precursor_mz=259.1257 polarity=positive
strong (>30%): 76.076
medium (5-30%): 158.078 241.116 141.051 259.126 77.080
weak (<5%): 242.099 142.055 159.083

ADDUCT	[M+H]+
NEUTRAL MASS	258.1180
CANDIDATE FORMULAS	C13H20FO2P (-0.3 ppm), C14H20ClFO (-1.0 ppm), C12H16F2N2O2 (+1.7 ppm), C15H18N2S (-2.5 ppm), C9H17F3N2O3 (-2.7 ppm); 14 CHNOPSFCl formulas within 10 ppm
FORMULA	C12H16F2N2O2
RDBE	5
SMILES	O=C(NCCCO)NCCc1cc(F)ccc1F
INSTRUMENT	Bruker timsTOF Pro 2
COLLISION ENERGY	20 eV
CCS	154.3
